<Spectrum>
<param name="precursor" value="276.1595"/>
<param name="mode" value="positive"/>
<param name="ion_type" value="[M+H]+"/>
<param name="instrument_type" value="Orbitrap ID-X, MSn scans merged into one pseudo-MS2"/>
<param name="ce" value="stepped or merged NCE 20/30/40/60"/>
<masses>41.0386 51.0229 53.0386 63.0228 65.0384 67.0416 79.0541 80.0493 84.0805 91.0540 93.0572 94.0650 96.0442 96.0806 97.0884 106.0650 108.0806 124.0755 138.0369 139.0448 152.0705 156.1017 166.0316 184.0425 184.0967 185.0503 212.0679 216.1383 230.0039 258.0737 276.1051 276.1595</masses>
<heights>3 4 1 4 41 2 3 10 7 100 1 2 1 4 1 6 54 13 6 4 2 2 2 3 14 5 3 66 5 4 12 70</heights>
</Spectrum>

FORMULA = C13H22FNO4
DIAGNOSTIC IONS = 84.0805 = tetrahydropyridinium (piperidine type)
GROUPS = ester; carbamate; piperidine
NAME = 1-TERT-BUTYL 3-ETHYL 5-FLUOROPIPERIDINE-1,3-DICARBOXYLATE
SMILES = CCOC(=O)C1CC(F)CN(C(=O)OC(C)(C)C)C1
